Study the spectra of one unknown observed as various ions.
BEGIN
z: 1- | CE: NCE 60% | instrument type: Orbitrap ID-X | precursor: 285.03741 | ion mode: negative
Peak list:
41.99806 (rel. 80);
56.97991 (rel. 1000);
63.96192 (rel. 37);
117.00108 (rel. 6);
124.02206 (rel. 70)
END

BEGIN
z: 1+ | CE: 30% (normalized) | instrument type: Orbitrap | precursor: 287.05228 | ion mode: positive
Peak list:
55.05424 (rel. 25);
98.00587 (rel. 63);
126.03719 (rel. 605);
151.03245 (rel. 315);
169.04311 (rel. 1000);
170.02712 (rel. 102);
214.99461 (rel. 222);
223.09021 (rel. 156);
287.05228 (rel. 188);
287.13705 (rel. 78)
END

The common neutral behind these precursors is 286.0447 from 285.03741 as [M-H]-, 286.0450 from 287.05228 as [M+H]+.
1. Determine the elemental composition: C11H14N2O3S2
2. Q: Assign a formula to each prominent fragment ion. from the [M-H]- precursor, 124.02206 C6H6NS-; 63.96192 O2S-; 56.97991 C2HS-; 41.99806 CNO-
3. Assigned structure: C1CCC1S(=O)(=O)NC(=O)c1cnc(C2CC2)s1
